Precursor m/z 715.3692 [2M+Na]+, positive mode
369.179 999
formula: C19H26N2O4
precursor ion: C38H52N4NaO8+
fragments: 369.179 C19H26N2NaO4+
instrument: Bruker timsTOF Pro 2
collision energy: 40 eV
ccs: 258.0
